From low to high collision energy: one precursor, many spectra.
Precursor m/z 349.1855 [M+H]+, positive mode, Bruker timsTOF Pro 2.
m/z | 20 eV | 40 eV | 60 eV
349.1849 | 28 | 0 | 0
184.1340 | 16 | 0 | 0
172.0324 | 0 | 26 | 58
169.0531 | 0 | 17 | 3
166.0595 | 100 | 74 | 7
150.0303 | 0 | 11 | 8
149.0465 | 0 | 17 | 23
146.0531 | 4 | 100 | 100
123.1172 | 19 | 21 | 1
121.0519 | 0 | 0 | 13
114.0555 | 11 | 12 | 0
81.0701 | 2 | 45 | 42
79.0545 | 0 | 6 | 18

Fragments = 184.1340 C10H18NO2+; 166.0595 C5H7F3N3+; 123.1172 C9H15+; 114.0555 C5H8NO2+; 81.0701 C6H9+; 79.0545 C6H7+
Formula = C15H23F3N4O2
Smiles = O1CC(C)(C)CCC1CCNC(=O)Nc1cn(C)nc1C(F)(F)F
